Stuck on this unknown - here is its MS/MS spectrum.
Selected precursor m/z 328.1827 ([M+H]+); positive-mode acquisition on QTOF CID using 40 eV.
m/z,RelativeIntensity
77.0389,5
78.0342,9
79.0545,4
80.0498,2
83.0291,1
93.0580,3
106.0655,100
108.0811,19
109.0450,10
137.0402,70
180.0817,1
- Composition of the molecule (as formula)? C19H22FN3O
- Annotated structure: c1(C(C)N2CCN(C(=O)c3ccc(F)c(C)c3)CC2)cccnc1
- Known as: 1-(4-fluoro-3-methylbenzoyl)-4-[1-(pyridin-3-yl)ethyl]piperazine
